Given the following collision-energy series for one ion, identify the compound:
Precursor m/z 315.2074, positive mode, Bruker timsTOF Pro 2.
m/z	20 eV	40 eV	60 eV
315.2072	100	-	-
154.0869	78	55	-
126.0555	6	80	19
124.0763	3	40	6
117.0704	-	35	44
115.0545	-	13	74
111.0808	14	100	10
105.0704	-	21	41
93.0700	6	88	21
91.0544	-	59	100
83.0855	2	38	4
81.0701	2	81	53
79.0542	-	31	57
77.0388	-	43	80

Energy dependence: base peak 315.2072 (C19H27N2O2+) at low CE -> 91.0544 (C7H7+) at high CE.
Which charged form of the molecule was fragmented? [M+H]+. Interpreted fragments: 154.0869 C8H12NO2+; 126.0555 C6H8NO2+; 124.0763 C7H10NO+; 117.0704 C9H9+; 115.0545 C9H7+; 111.0808 C7H11O+; 105.0704 C8H9+; 93.0700 C7H9+. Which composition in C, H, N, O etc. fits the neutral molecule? C19H26N2O2. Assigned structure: Cc1ccccc1C1(CNC(=O)N2CCC3(CCOC3)C2)CC1.
